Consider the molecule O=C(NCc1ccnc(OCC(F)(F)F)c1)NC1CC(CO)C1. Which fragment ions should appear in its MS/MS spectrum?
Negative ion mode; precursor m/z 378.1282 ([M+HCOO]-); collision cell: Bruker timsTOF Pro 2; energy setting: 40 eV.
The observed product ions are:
231.039:100 176.034:50 191.027:36 205.059:33 185.054:23 165.047:23 145.041:20 211.034:13
